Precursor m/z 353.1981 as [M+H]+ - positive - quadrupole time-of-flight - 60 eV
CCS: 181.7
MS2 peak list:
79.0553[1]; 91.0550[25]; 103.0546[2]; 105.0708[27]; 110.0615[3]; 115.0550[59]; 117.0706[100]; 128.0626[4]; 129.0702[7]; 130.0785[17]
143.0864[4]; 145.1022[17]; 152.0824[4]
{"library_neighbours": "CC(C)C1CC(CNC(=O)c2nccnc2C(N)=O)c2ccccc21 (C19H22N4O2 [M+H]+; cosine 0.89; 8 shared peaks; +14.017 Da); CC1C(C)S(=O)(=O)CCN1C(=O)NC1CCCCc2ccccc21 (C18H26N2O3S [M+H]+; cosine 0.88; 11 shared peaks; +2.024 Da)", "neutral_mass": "352.1899", "formula": "C20H24N4O2", "fragments": "130.0785 C10H10+; 117.0706 C9H9+; 115.0550 C9H7+; 105.0708 C8H9+; 91.0550 C7H7+", "groups": "amide, benzene ring, pyrrolidine, pyrimidine", "smiles": "c1cccc(C)c1C1(C(=O)N2CCC(c3cc(O)nc(N)n3)C2)CCC1"}
